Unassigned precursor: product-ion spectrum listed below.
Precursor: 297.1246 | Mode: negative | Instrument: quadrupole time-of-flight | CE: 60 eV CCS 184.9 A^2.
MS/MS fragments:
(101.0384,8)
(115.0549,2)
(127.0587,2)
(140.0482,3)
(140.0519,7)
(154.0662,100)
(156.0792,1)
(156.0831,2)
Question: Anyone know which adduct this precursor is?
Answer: [M-H]-
Question: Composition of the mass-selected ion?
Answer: C17H17N2O3-
Question: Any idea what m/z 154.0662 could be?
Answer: C11H8N-
Question: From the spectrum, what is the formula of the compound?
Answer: C17H18N2O3
Question: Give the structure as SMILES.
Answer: Cn1c(C(=O)N2CCC(C(=O)O)C2)ccc1-c1ccccc1
